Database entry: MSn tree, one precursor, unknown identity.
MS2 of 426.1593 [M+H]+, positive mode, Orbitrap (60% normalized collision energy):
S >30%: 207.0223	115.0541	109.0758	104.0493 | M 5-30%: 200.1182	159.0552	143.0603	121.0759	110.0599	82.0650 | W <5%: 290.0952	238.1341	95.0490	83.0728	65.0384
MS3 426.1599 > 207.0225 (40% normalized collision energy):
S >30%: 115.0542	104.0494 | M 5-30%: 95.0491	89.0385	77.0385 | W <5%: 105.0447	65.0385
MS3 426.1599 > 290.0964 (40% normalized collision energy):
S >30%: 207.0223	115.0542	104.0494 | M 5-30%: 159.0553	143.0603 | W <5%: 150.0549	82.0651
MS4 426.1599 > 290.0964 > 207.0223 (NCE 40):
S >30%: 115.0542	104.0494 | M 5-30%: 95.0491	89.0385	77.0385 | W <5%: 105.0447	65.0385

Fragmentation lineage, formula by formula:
C21H24N5O3S+ -(C12H17N3O)-> C9H7N2O2S+
C21H24N5O3S+ -(C7H8N2O)-> C14H16N3O2S+ -(C5H9N)-> C9H7N2O2S+
Formula	C21H23N5O3S
Smiles	c1c(S(=O)(=O)N2CCCC(C(=O)Nc3ccc(C)cn3)C2)cnn1-c1ccccc1
